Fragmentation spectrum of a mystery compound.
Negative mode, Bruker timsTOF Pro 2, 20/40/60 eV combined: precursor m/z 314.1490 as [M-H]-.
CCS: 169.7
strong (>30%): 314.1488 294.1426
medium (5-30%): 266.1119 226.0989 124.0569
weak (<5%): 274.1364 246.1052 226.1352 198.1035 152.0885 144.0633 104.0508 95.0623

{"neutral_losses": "FH (hydrogen fluoride) to 294.1426", "formula": "C15H20F3N3O", "smiles": "Cc1nc(C(=O)N2CCC(C(F)(F)F)C3(CCC3)C2)c(C)[nH]1"}
